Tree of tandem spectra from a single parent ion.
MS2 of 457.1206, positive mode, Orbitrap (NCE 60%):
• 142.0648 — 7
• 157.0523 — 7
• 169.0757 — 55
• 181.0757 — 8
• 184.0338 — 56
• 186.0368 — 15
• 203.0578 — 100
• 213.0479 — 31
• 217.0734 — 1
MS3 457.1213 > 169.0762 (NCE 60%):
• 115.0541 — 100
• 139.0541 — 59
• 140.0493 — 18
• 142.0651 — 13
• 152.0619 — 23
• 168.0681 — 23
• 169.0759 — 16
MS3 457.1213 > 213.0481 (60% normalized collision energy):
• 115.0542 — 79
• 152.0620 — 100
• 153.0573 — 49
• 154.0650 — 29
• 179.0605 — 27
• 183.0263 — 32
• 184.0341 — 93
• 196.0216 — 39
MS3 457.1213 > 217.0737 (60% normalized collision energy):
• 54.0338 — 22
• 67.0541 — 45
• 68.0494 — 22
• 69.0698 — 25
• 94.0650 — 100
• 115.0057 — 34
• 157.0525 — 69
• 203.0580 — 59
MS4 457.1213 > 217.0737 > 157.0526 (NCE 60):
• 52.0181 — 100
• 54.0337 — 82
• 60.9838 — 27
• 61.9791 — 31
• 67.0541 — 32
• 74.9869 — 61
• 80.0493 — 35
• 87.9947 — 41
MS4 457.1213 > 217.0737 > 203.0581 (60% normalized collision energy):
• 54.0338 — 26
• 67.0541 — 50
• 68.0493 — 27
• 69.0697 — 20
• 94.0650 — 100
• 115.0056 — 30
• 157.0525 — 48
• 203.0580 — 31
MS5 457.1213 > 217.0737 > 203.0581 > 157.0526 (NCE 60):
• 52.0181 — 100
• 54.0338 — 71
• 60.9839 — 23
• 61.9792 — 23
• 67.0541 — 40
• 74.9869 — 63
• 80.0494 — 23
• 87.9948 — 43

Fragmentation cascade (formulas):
C21H22ClN6O2S+ -(C9H13ClN4O2)-> C12H9N2S+
C21H22ClN6O2S+ -(C12H8N4S)-> C9H14ClN2O2+ -(C2H4O2)-> C7H10ClN2+
C21H22ClN6O2S+ -(C12H8N4S)-> C9H14ClN2O2+ -(CH2)-> C8H12ClN2O2+ -(CH2O2)-> C7H10ClN2+
Which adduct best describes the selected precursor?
[M+H]+
Write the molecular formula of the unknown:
C21H21ClN6O2S
Candidate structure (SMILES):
CCCCc1nc(Cl)c(C(=O)OC)n1Cc1ccc(-c2ccccc2-c2nn[nH]n2)s1
